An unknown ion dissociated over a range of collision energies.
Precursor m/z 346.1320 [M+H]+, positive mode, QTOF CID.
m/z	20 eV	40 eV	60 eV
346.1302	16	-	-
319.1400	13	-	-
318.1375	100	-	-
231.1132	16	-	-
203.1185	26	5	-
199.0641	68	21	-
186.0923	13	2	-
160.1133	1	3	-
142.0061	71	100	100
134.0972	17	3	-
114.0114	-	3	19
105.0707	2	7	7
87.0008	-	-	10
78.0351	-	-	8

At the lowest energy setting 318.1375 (C17H21ClN3O+) is the base peak; at the highest, 142.0061 (C6H5ClNO+) is.
What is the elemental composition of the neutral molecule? C18H20ClN3O2. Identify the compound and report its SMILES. Cn1cc(Cl)cc1C(=O)N1CCCNC(=O)C1Cc1ccccc1.
